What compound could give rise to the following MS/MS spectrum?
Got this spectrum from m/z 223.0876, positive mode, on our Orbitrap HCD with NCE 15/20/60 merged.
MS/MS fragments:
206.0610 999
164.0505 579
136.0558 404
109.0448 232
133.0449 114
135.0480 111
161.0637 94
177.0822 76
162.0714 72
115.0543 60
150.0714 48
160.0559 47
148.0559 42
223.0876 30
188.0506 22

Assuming [M+H]+, subtracting the adduct gives 223.0876 - 1.0073 = 222.0803 Da for the neutral.
Even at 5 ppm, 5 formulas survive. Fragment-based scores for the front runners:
C11H11FN2O2 -0.6 ppm, 99%
C12H15O2P -2.9 ppm, 2%
C6H12ClFN6 +3.3 ppm, 37%
C13H15ClO -3.7 ppm, 2%
C6H12ClFN6 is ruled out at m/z 136.0558, a fragment that C11H11FN2O2 explains as C8H7FN+.
The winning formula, C11H11FN2O2, shows a -0.6 ppm deviation and RDBE 7.
Working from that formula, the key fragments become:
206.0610 C11H9FNO2+, loss of ammonia (H3N)
136.0558 C8H7FN+, loss of C3H5NO2
135.0480 C8H6FN+, loss of C3H6NO2
133.0449 C9H6F+, loss of C2H6N2O2
109.0448 C7H6F+, loss of C4H6N2O2; fluorobenzyl
Fragment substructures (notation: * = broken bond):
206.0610 *C(Cc1c[nH]c2cc(F)ccc12)C(=O)O
136.0558 *c1c[nH]c2cc(F)ccc12
135.0480 *c1c[nH]c2cc(F)ccc12
Ontology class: Indoles and derivatives
Assigned: 6-Fluoro-DL-tryptophan / C11H11FN2O2 / NC(Cc1c[nH]c2cc(F)ccc12)C(=O)O
